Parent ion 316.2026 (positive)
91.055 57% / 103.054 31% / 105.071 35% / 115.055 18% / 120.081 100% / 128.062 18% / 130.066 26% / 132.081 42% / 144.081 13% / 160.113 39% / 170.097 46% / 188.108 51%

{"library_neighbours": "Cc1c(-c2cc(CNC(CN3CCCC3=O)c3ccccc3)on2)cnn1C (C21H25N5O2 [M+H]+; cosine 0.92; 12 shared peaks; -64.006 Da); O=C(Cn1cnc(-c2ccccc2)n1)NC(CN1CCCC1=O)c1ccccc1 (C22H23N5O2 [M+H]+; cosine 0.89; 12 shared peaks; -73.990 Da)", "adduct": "[M+H]+", "candidate_formulas": "C11H25N9S (-0.1 ppm), C18H25N3O2 (+2.1 ppm), C13H25F4N3O (+6.2 ppm), C15H29N3O2S (-8.6 ppm); 18 CHNOPSFCl formulas within 10 ppm", "formula": "C18H25N3O2", "fragments": "188.108 C12H14NO+, 170.097 C12H12N+, 160.113 C11H14N+, 132.081 C9H10N+, 120.081 C8H10N+, 105.071 C8H9+, 103.054 C8H7+, 91.055 C7H7+", "diagnostic_ions": "91.055 = benzyl/tropylium", "rdbe": "8", "groups": "lactam, urea, benzene ring", "smiles": "CC1(C)CCN1C(=O)NC(CN1CCCC1=O)c1ccccc1", "name": "2,2-dimethyl-N-[2-(2-oxopyrrolidin-1-yl)-1-phenylethyl]azetidine-1-carboxamide", "instrument": "Bruker timsTOF Pro 2", "collision_energy": "60 eV", "ccs": "254.0"}
